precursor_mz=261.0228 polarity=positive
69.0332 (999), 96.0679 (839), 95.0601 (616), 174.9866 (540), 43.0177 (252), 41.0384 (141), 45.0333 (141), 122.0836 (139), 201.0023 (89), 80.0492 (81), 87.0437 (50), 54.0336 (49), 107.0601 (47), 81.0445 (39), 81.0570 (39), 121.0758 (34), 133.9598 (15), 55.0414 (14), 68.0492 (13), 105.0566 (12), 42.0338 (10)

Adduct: [M+H]+
Formula: C9H13BrN2O2
Precursor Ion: C9H14BrN2O2+
Fragments: 174.9866 C5H8BrN2+, 122.0836 C7H10N2+, 96.0679 C5H8N2+, 95.0601 C5H7N2+, 69.0332 C4H5O+, 45.0333 C2H5O+, 43.0177 C2H3O+, 41.0384 C3H5+
Groups: carboxylic acid, pyrazole, aryl bromide
Smiles: Cc1nn(C(C)CC(=O)O)c(C)c1Br
Instrument: Orbitrap ID-X
Collision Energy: 60% (normalized)
